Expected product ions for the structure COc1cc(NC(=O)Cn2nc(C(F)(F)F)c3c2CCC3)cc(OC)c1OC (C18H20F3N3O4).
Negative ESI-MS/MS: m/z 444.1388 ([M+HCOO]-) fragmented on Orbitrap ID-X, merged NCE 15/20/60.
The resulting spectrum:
WEAK [≤ 5 %]: 149.012, 149.052 [C8H6FN2-], 169.059 [C8H7F2N2-], 383.110
MEDIUM [5–30 %]: 68.996 [CF3-], 152.035, 163.999, 175.049 [C7H6F3N2-], 194.046 [C9H8NO4-]
STRONG [> 30 %]: 179.023, 368.088, 398.133 [C18H19F3N3O4-]
